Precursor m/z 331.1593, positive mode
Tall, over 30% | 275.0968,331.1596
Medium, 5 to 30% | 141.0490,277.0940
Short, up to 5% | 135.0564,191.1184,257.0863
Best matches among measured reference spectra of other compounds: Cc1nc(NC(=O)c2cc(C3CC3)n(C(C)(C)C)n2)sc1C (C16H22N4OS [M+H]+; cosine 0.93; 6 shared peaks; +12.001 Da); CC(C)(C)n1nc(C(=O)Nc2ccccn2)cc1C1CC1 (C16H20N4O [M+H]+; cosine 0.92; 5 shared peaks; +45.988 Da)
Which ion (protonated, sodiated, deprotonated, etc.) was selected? [M+H]+
How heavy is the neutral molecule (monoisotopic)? 330.1514
Candidate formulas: C17H28ClO2P (+1.5 ppm), C17H22N4OS (+1.8 ppm), C15H24FN2O3P (+3.5 ppm); 46 CHNOPSFCl formulas within 10 ppm
Formula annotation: C17H22N4OS
Assigned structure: CC(C)(C)n1nc(C(=O)Nc2nc3c(s2)CCC3)cc1C1CC1
Instrument: Bruker timsTOF Pro 2
Which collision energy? 20 eV
CCS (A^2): 185.6
